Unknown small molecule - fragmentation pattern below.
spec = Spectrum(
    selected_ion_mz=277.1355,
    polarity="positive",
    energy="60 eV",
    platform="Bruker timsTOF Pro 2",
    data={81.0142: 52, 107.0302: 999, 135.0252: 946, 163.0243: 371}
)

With [M+H]+ as the ion type, we get M = 277.1355 - 1.0073 = 276.1282.
Of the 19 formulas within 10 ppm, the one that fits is C15H17FN2O2 (+3.0 ppm, RDBE 8).
Interpretation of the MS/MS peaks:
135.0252 C8H4FO+, loss of C7H14N2O
107.0302 C7H4F+, loss of C8H14N2O2
Answer: C15H17FN2O2, CNC1CCN(C(=O)c2ccc(F)c3occc23)CC1
